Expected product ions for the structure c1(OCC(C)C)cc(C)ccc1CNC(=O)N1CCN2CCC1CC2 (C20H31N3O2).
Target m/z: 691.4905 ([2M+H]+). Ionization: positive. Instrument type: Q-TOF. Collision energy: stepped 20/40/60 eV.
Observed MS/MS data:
346.2500/1.000
127.1233/0.088
177.1281/0.068
CCS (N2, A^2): 271.9
